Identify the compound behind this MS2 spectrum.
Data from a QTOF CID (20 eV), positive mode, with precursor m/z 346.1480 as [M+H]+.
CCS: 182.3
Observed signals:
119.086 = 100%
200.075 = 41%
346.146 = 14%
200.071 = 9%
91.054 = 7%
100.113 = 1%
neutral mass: 345.1399
precursor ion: C19H24NO3S+
fragments: 200.075 C9H14NO2S+, 119.086 C9H11+, 91.054 C7H7+
diagnostic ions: 91.054 = benzyl/tropylium
formula: C19H23NO3S
rdbe: 9
groups: amide; benzene ring
smiles: CC(C)(C(=O)NCCS(=O)(=O)Cc1ccccc1)c1ccccc1
